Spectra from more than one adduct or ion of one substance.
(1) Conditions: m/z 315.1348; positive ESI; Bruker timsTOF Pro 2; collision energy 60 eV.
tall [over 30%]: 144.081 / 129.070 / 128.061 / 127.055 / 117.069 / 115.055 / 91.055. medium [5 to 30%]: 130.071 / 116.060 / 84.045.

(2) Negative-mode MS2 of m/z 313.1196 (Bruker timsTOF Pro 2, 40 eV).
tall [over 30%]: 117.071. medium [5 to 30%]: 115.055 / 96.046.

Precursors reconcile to 314.1275 from 315.1348 as [M+H]+, 314.1269 from 313.1196 as [M-H]-.
1. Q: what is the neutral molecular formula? C17H18N2O4
2. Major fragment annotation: from the [M+H]+ precursor, 129.070 C10H9+; 128.061 C10H8+; 127.055 C10H7+; 115.055 C9H7+; 91.055 C7H7+
3. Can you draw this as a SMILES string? Cc1nc(C)c(C(=O)N2CC(C(=O)O)C(c3ccccc3)C2)o1
4. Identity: rac-(3R,4R)-1-(2,4-dimethyl-1,3-oxazole-5-carbonyl)-4-phenylpyrrolidine-3-carboxylic acid
